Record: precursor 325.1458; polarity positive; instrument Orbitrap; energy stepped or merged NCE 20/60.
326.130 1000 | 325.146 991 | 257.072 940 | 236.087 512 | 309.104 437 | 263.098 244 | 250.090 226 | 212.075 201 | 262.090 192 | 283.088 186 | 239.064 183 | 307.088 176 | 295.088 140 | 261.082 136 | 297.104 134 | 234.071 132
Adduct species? [M+H]+. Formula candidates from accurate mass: C18H17FN4O (-0.4 ppm), C10H21FN6O3S (+1.7 ppm), C7H20ClF3N8O (-4.8 ppm); 22 CHNOPSFCl formulas within 5 ppm. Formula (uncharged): C18H17FN4O. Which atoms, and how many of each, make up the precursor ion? C18H18FN4O+. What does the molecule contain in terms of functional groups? amide, secondary amine, benzene ring, pyrrolidine, imidazole, aryl fluoride. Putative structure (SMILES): c1cc(C2CCCN2)cc(F)c1-c1nc2c(C(N)=O)cccc2[nH]1.
